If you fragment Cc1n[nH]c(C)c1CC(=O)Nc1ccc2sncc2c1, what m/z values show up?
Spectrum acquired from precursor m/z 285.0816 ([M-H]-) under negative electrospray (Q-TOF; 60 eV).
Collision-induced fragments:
88.0187 ... 8
107.0624 ... 6 <C6H7N2->
109.0781 ... 5 <C6H9N2->
115.0291 ... 25
115.0334 ... 5
117.0457 ... 54 <C7H5N2->
120.0325 ... 6 <C6H4N2O->
148.0101 ... 100 <C7H4N2S->
174.9970 ... 59 <C8H3N2OS->
CCS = 170.5
